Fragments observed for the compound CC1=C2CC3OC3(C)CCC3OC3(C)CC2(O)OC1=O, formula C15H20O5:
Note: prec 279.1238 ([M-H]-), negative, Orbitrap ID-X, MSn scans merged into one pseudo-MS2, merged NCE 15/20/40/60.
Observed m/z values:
dominant (> 30 %) at m/z 81.0345,125.0243,126.0322,151.0764,165.0919,261.1117 [C15H17O4-],279.1221 [C15H19O5-].
intermediate (5–30 %) at m/z 41.0031,57.0343,71.0501,122.0372,217.1226 [C14H17O2-].
